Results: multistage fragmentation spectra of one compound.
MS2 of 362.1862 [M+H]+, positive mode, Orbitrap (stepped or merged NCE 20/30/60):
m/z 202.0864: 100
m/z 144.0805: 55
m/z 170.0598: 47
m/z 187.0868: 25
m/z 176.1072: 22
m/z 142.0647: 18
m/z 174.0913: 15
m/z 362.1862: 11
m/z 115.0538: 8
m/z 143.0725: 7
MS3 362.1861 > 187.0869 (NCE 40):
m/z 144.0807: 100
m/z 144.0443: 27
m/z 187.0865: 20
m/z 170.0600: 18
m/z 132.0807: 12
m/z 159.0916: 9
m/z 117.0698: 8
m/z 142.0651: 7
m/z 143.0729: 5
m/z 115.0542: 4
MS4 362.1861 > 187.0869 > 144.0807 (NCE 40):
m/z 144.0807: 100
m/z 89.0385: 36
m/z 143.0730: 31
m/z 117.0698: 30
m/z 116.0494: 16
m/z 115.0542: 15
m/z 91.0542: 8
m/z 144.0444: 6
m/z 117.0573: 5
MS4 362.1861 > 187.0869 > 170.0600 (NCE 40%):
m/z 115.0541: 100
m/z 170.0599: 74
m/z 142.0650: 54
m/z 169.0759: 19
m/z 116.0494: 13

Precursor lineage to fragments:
C22H24N3O2+ -(C11H13NO)-> C11H11N2O+ -(CHNO)-> C10H10N+
C22H24N3O2+ -(C11H13NO)-> C11H11N2O+ -(H3N)-> C11H8NO+
FORMULA: C22H23N3O2
CLASS: Indoles and derivatives / Indolecarboxylic acids and derivatives
SMILES: COCCn1c(C(=O)NCCc2c[nH]c3ccccc23)cc2ccccc21
NAME: N-[2-(1H-indol-3-yl)ethyl]-1-(2-methoxyethyl)-1H-indole-2-carboxamide
